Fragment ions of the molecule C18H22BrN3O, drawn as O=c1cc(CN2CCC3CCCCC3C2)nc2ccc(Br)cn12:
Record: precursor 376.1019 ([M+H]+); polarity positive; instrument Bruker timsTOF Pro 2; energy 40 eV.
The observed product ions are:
137.120(7) <C9H15N+>
138.128(9) <C9H16N+>
140.144(37) <C9H18N+>
152.144(38) <C10H18N+>
176.144(12)
208.971(12) <C8H6BrN2+>
210.987(13) <C8H8BrN2+>
236.967(100) <C9H6BrN2O+>
240.980(10)
264.014(13) <C11H11BrN3+>
358.090(9) <C18H21BrN3+>
376.102(25) <C18H23BrN3O+>
CCS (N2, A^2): 184.1
